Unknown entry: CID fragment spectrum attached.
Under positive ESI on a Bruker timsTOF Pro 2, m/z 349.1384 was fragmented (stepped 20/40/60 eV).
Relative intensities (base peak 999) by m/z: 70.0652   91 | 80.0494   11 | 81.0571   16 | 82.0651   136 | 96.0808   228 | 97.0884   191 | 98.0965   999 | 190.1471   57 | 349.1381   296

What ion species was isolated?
[M+H]+
What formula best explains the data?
C18H21FN2O2S
Deduced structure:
c1cc(F)cc(S(=O)(=O)N(c2ccccc2)C2CCN(C)CC2)c1
